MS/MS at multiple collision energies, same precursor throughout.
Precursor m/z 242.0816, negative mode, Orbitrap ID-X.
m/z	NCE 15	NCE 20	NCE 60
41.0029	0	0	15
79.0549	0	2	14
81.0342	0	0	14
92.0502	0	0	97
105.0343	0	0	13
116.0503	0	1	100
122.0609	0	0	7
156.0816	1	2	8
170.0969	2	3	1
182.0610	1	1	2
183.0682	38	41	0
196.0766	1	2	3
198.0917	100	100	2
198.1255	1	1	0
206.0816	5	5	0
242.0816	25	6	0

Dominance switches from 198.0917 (C13H12NO-) to 116.0503 (C8H6N-) across the collision energy range.
adduct: [M-H]-
formula: C14H13NO3
smiles: Cc1cc(=O)n(-c2ccccc2)c(C)c1C(=O)O
name: 2,4-dimethyl-6-oxo-1-phenyl-1,6-dihydropyridine-3-carboxylic acid
